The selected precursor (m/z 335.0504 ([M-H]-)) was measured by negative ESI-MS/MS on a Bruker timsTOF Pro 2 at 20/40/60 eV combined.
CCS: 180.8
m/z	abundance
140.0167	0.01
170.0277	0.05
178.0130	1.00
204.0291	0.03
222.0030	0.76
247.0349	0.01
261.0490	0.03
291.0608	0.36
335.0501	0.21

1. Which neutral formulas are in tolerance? C15H13FN2O4S (-1.0 ppm), C10H16N4O5S2 (+4.4 ppm), C12H14ClF5O3 (+7.5 ppm), C14H16Cl2F2N2O (-9.2 ppm); 117 CHNOPSFCl formulas within 10 ppm
2. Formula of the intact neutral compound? C15H13FN2O4S
3. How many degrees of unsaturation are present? 10
4. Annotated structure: c1cc(F)ccc1-c1nc(C(=O)N2CCOCC2C(=O)O)cs1
5. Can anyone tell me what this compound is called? 4-[2-(4-fluorophenyl)-1,3-thiazole-4-carbonyl]morpholine-3-carboxylic acid
